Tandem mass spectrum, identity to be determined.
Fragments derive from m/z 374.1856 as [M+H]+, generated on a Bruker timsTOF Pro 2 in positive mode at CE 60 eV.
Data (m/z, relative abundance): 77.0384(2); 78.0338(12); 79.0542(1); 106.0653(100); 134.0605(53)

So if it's [M+H]+, the molecule itself is 374.1856 - 1.0073 = 373.1783 Da.
Accurate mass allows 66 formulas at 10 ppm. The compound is C23H23N3O2 (-1.9 ppm, 14 rings plus double bonds).
Major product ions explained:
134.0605 C8H8NO+, loss of C15H16N2O
106.0653 C7H8N+, loss of C16H16N2O2
78.0338 C5H4N+, loss of C18H20N2O2
Substructures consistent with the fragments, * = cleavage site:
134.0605 *C(=O)CCc1ccccn1
106.0653 *CCc1ccccn1
78.0338 *c1ccccn1
Best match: (2R)-N,3-diphenyl-2-[3-(pyridin-2-yl)propanamido]propanamide (C23H23N3O2), SMILES O=C(CCc1ccccn1)NC(Cc1ccccc1)C(=O)Nc1ccccc1
